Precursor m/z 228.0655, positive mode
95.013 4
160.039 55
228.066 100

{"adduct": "[M+H-H2O]+", "candidate_formulas": "C13H11NO4 (-0.1 ppm), C8H14F3NO2S (-3.9 ppm), C7H12N5O3P (+4.1 ppm); 9 CHNOPSFCl formulas within 5 ppm", "formula": "C13H11NO4", "smiles": "O=C(O)c1cccc(C)c1NC(=O)c1ccco1", "name": "2-(furan-2-amido)-3-methylbenzoic acid", "instrument": "Orbitrap ID-X", "collision_energy": "20% (normalized)"}
